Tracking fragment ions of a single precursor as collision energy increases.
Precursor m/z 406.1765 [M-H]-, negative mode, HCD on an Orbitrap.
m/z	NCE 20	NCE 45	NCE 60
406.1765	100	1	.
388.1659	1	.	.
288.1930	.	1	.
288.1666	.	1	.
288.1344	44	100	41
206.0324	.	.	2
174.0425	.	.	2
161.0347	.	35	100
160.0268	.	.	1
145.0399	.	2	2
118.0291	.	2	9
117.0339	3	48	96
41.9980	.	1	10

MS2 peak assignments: 288.1344 C15H18N3O3-; 117.0339 C8H5O-. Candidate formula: C23H25N3O4. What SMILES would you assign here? O=C(Nc1ccccc1C(=O)NCCCN1CCOCC1)c1cc2ccccc2o1.
